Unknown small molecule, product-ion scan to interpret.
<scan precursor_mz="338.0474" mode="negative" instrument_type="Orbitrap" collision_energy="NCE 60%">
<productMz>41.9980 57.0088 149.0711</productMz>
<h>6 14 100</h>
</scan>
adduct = [M+Cl]-
formula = C15H14ClN3O2
smiles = Cc1ccccc1C(=O)NNC(=O)Nc1ccc(Cl)cc1
